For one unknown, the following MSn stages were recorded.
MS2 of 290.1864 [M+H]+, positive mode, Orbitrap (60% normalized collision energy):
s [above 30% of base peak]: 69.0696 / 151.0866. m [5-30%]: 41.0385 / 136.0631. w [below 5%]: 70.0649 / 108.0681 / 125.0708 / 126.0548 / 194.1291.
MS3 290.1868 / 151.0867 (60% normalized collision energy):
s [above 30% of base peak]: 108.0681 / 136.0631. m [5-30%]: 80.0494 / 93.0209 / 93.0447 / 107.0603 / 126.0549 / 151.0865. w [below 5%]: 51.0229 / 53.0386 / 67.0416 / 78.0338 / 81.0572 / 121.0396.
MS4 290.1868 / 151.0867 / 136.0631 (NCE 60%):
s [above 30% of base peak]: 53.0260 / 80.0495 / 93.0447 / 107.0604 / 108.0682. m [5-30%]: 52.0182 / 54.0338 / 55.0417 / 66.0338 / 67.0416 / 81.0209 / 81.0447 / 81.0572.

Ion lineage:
C16H24N3O2+, minus C8H13NO gives C8H11N2O+, minus CH3 gives C7H8N2O+
What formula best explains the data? C16H23N3O2. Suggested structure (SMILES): COc1ccc(N2CCN(C(=O)C3CCCC3)CC2)nc1.
